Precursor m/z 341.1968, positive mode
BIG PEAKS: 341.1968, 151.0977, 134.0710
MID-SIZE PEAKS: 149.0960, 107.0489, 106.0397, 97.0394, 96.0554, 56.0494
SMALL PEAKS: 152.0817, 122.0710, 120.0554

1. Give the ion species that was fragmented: [M+H]+
2. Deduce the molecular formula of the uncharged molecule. C19H24N4O2
3. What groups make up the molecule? amide; benzene ring; pyrimidine
4. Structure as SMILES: CCCOc1ccc(CCC(=O)N2CC(Nc3ncccn3)C2)cc1
5. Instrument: Orbitrap ID-X, MSn scans merged into one pseudo-MS2
6. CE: NCE 20/40/45/60 merged
